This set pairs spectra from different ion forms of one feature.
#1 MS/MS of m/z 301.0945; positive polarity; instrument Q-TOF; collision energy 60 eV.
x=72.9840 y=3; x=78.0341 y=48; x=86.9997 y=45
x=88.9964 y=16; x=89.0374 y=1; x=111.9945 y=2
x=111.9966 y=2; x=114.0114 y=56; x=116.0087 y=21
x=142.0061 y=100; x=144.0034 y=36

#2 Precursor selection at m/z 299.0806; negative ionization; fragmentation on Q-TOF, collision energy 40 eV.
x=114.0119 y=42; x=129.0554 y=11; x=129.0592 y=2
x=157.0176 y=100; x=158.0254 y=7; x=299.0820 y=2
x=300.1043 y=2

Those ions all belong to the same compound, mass 300.0872 from 301.0945 as [M+H]+, 300.0879 from 299.0806 as [M-H]-.
- What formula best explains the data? C13H17ClN2O4
- What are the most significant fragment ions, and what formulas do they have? from the [M-H]- precursor, 157.0176 C6H6ClN2O-, 129.0554 C6H9O3-, 114.0119 C5H5ClN-
- Suggested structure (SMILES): Cn1cc(Cl)cc1C(=O)NCC1(C(=O)O)CCOCC1
